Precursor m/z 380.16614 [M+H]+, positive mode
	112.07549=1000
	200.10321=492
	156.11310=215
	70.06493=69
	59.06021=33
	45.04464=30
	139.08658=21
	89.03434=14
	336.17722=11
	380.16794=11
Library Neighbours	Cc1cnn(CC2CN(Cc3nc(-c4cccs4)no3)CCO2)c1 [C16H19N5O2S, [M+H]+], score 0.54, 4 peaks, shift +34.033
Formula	C14H25N3O9
Name	Kasuminl
Smiles	CC1OC(OC2C(O)C(O)C(O)C(O)C2O)C(N)CC1N=C(N)C(=O)O
Main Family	Streptomycetaceae
Instrument	Orbitrap ID-X
Collision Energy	NCE 15%
